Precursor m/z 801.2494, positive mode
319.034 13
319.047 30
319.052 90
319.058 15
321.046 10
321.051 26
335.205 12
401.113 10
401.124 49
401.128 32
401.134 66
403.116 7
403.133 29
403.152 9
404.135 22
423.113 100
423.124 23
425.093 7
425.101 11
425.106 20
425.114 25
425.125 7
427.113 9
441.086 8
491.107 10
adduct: [2M+H]+
formula: C18H25ClN2O4S
precursor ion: C36H51Cl2N4O8S2+
smiles: c1(Cl)ccc(NC(=O)COC2CCCCC2)cc1S(=O)(=O)N1CCCC1
instrument: Bruker timsTOF Pro 2
collision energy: 20/40/60 eV combined
ccs: 280.5
